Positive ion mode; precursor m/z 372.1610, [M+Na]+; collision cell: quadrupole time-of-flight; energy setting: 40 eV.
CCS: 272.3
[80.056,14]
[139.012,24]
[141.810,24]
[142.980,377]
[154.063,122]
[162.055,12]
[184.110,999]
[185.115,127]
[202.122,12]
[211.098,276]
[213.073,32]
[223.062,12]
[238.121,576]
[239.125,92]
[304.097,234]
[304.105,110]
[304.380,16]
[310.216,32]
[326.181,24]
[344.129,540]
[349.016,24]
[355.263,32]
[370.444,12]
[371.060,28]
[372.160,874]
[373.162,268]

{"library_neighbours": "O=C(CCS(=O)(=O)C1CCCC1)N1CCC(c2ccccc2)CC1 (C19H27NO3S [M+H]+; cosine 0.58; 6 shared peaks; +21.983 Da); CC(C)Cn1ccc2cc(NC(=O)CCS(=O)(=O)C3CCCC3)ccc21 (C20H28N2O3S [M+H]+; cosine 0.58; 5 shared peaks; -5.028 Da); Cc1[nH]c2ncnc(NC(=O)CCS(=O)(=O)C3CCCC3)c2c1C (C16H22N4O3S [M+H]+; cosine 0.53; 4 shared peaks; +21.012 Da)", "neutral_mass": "349.1712", "candidate_formulas": "C19H27NO3S (+1.8 ppm), C14H27F4NO2S (+5.5 ppm), C11H24ClN9O2 (-6.8 ppm), C16H31NO3S2 (-7.9 ppm); 39 CHNOPSFCl formulas within 10 ppm", "formula": "C19H27NO3S", "fragments": "344.129 C17H23NNaO3S+; 238.121 C14H17NNaO+; 184.110 C11H15NNa+", "groups": "amide, sulfone, benzene ring", "smiles": "O=C(CCS(=O)(=O)C1CCCC1)NCC1(c2ccccc2)CCC1"}
